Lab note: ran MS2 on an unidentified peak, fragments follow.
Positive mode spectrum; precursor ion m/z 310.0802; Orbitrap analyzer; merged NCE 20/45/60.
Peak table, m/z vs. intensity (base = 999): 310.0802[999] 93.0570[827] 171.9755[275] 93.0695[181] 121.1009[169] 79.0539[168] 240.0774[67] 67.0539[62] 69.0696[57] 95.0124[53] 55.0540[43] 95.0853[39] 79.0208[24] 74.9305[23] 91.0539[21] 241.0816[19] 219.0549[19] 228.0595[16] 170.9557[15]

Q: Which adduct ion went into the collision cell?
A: [M+H]+
Q: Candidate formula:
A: C15H20BrNO
Q: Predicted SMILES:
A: O=C(CCC1CCCCC1)Nc1cccc(Br)c1
